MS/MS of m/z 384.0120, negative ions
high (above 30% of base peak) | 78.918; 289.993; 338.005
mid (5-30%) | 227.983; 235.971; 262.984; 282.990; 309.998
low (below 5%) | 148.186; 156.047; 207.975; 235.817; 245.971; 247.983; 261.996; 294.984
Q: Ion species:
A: [M+HCOO]-
Q: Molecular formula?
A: C12H11BrFN5O
Q: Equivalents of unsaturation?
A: 9
Q: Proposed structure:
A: O=C(Cn1cnnn1)N1CCc2cc(Br)cc(F)c2C1
Q: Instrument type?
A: Bruker timsTOF Pro 2
Q: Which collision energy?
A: 20/40/60 eV combined
Q: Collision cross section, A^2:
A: 177.3
